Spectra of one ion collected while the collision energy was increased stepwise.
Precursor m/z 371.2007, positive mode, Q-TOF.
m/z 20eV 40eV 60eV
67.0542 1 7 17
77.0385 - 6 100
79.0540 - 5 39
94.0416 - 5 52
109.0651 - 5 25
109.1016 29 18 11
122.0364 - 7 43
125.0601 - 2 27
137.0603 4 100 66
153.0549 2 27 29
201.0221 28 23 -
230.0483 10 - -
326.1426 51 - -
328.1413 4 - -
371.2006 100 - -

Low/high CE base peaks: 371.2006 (C18H31N2O4S+) / 77.0385 (C6H5+).
Question: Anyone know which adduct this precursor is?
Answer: [M+H]+
Question: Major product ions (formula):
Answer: 326.1426 C16H24NO4S+, 230.0483 C9H12NO4S+, 201.0221 C8H9O4S+, 137.0603 C8H9O2+, 125.0601 C7H9O2+, 122.0364 C7H6O2+, 109.1016 C8H13+, 109.0651 C7H9O+
Question: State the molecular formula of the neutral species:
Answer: C18H30N2O4S
Question: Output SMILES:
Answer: COc1ccc(S(=O)(=O)NCC2(N(C)C)CCCC(C)C2)cc1OC
